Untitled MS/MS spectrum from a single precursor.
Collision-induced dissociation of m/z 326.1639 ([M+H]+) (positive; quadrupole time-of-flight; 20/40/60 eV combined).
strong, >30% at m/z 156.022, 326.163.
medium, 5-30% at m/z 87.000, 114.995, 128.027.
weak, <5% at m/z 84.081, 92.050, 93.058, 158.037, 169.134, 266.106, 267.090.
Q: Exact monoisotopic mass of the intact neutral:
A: 325.1557
Q: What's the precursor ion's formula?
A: C16H25ClN3O2+
Q: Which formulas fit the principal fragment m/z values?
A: 267.090 C13H16ClN2O2+, 156.022 C7H7ClNO+, 128.027 C6H7ClN+
Q: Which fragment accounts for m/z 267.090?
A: C13H16ClN2O2+
Q: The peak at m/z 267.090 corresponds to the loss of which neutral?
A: C3H9N
Q: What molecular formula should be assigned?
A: C16H24ClN3O2
Q: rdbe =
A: 6
Q: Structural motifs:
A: amide; methoxy; tertiary amine; pyridine; piperidine; aryl chloride
Q: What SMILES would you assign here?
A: COc1ncc(CN2CCCC(C(=O)NC(C)C)C2)cc1Cl
Q: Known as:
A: (3S)-1-[(5-chloro-6-methoxypyridin-3-yl)methyl]-N-(propan-2-yl)piperidine-3-carboxamide
